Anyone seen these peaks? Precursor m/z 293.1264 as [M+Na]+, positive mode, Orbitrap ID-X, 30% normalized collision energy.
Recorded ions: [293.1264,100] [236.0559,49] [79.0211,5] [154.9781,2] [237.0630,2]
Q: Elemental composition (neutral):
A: C16H18N2O2
Q: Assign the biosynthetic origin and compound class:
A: Alkaloids / Anthranilic acid alkaloids / Acridone alkaloids
Q: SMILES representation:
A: CCC(C)C1NC(=O)c2c1n(C)c1ccccc1c2=O
Q: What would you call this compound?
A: Quinolactacin A
Q: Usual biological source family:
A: Trichocomaceae
